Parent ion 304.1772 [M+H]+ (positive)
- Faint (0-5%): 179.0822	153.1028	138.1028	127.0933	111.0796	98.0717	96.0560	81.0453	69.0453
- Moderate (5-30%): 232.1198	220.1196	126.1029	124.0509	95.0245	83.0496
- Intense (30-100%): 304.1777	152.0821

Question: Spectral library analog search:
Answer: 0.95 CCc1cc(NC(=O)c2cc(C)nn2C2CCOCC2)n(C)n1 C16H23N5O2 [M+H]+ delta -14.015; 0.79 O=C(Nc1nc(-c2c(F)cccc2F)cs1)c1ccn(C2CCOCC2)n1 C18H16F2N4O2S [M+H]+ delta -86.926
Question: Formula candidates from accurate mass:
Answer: C15H21N5O2 (+1.3 ppm), C15H29NOS2 (+2.9 ppm), C10H21F4N5O (+5.6 ppm), C14H25NO6 (+5.7 ppm), C12H25N5O2S (-9.8 ppm); 14 CHNOPSFCl formulas within 10 ppm
Question: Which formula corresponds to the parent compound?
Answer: C15H21N5O2
Question: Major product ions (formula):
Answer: 220.1196 C10H14N5O+, 152.0821 C7H10N3O+, 126.1029 C6H12N3+, 95.0245 C4H3N2O+, 83.0496 C5H7O+
Question: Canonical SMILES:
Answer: c1cc(C(=O)Nc2cc(CC)nn2C)n(C2CCOCC2)n1
Question: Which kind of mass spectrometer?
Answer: Bruker timsTOF Pro 2
Question: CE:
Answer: 20/40/60 eV combined
Question: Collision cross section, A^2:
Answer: 182.1
